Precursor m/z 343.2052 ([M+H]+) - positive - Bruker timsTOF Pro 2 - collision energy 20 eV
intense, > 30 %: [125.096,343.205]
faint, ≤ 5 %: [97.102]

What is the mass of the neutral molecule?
342.1977
Candidate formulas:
C17H30N2O3S (+0.6 ppm), C15H27FN6S (-6.6 ppm), C13H32ClN4O2P (+8.1 ppm); 36 CHNOPSFCl formulas within 10 ppm
MolecularFormula:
C17H30N2O3S
Which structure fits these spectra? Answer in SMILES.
C1CN(C(=O)C2(CCCC)CC2)CCN1C1CCS(=O)(=O)CC1
